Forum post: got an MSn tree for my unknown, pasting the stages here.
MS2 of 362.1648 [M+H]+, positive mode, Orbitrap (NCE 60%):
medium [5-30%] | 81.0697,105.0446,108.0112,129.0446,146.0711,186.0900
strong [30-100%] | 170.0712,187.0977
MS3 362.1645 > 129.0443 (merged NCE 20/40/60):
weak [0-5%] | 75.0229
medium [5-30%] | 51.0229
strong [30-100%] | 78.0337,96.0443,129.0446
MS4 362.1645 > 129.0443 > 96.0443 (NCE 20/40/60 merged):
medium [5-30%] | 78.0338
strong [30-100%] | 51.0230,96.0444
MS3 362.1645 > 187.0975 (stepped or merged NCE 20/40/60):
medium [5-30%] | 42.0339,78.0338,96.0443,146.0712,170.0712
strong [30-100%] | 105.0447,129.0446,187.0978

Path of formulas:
C17H24N5O2S+ -(C7H13NO2S)-> C10H11N4+
formula	C17H23N5O2S
smiles	Cc1nc(NC2CCCC2CNS(C)(=O)=O)cc(-c2ccccn2)n1
